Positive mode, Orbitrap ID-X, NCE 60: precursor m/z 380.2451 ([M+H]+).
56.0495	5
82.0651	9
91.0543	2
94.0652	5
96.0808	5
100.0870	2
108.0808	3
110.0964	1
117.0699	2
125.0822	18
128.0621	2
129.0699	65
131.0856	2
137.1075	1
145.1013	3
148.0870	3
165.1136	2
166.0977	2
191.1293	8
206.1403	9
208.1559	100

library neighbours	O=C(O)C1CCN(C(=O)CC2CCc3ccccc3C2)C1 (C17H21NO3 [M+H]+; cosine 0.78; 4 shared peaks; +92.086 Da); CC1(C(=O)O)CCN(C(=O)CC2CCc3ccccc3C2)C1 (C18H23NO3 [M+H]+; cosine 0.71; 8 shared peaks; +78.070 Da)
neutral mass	379.2372
formula	C22H29N5O
smiles	O=C(CC1CCc2ccccc2C1)N1CCC(c2nnc3n2CCNC3)CC1
